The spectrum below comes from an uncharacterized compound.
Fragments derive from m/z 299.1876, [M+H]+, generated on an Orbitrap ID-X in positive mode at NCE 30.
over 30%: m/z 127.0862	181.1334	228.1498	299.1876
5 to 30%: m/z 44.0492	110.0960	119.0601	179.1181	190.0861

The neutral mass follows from [M+H]+ as 299.1876 - 1.0073 = 298.1803 Da.
There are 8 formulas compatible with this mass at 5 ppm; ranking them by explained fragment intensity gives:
C17H22N4O +3.2 ppm, 97%
C14H23FN4O2 -0.6 ppm, 51%
C15H27N2O2P -2.3 ppm, 51%
C16H27ClN2O -2.9 ppm, 51%
C9H24ClFN8 +2.3 ppm, 10%
Top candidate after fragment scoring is C17H22N4O at +3.2 ppm with RDBE 9.
Fragment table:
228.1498 C14H18N3+, loss of C3H5NO
181.1334 C10H17N2O+, loss of C7H6N2
179.1181 C10H15N2O+, loss of C7H8N2
127.0862 C6H11N2O+, loss of C11H12N2
119.0601 C7H7N2+, loss of C10H16N2O
110.0960 C7H12N+, loss of C10H11N3O
44.0492 C2H6N+, loss of C15H17N3O
Structural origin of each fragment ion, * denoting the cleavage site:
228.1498 *CC(*)N1CCC(c2c[nH]c3ncccc23)CC1
181.1334 *C1CCN(C2CCN(C)C2=O)CC1
179.1181 *C1CCN(C2CCN(C)C2=O)CC1
119.0601 *c1c[nH]c2ncccc12
All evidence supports C17H22N4O with the connectivity CN1CCC(N2CCC(c3c[nH]c4ncccc34)CC2)C1=O.
